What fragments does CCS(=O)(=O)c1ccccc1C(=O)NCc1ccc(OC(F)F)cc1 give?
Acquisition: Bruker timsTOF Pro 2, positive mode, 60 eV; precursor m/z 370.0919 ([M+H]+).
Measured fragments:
- big peaks [> 30 %]: 107.0495 [C7H7O+], 168.9959 [C7H5O3S+]
- mid-size peaks [5–30 %]: 77.0389 [C6H5+], 97.0109 [C5H5S+], 104.0261 [C7H4O+]
- small peaks [≤ 5 %]: 76.0311 [C6H4+], 85.0107, 113.0059 [C5H5OS+], 121.0286, 141.0009 [C6H5O2S+], 151.9930 [C7H4O2S+], 157.0463 [C8H7F2O+]
CCS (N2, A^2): 182.6
